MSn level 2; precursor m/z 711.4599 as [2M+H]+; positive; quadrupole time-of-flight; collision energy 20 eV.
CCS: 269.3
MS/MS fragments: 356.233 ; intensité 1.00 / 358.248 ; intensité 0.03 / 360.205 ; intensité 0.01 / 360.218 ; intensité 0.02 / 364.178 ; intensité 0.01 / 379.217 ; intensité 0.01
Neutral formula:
C21H29N3O2
For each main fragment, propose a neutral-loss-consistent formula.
356.233 C21H30N3O2+
